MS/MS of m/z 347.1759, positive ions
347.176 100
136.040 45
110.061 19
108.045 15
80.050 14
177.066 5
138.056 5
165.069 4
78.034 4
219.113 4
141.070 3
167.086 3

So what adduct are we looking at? [M+H]+
Proposed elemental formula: C22H22N2O2
Which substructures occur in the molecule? amide, benzene ring, pyridine, piperidine
In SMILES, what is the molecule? c1cc(C2CCN(C(=O)c3ccn(C)c(=O)c3)CC2)c2ccccc2c1
Best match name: 1-methyl-4-[4-(naphthalen-1-yl)piperidine-1-carbonyl]-1,2-dihydropyridin-2-one
Instrument: Bruker timsTOF Pro 2
CE: 20/40/60 eV combined
CCS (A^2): 191.6
